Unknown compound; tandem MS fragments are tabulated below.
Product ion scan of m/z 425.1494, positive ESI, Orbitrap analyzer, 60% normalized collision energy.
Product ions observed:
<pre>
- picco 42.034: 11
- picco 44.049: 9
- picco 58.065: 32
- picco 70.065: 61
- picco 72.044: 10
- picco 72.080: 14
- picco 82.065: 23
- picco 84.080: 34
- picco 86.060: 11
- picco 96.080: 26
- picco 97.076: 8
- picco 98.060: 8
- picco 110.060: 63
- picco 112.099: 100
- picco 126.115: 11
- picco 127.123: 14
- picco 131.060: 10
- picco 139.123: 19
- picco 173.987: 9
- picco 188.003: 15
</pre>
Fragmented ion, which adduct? [M+H]+
Which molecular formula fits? C20H26Cl2N4O2
What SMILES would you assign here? Cc1oc(CN2CCCN(C(C)C(=O)Nc3cccc(Cl)c3Cl)CC2)nc1C
